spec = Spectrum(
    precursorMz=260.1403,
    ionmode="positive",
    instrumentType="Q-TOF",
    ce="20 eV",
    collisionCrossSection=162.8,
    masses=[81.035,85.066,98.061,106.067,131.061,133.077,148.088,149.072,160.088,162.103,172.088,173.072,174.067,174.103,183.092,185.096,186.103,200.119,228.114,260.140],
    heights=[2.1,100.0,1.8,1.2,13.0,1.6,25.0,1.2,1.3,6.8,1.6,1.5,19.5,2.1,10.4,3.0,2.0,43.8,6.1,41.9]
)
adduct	[M+H]+
neutral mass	259.1321
precursor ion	C14H18N3O2+
fragments	228.114 C13H14N3O+, 200.119 C12H14N3+, 174.067 C9H8N3O+, 162.103 C9H12N3+, 148.088 C8H10N3+, 85.066 C5H9O+
neutral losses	CH4O (methanol) to 228.114
formula	C14H17N3O2
rdbe	8
groups	methoxy; pyridine
smiles	CCc1cccnc1-c1noc(C(OC)C2CC2)n1
